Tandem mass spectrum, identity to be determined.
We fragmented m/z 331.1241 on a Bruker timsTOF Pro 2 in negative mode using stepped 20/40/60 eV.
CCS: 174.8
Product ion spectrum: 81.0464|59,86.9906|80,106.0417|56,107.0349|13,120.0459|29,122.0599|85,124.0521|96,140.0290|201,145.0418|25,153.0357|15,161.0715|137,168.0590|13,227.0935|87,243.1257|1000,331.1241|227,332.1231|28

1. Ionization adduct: [M-H]-
2. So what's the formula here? C16H20N4O2S
3. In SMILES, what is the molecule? COc1ccc(CNC(=O)C(C)Sc2nc(C)cc(N)n2)cc1
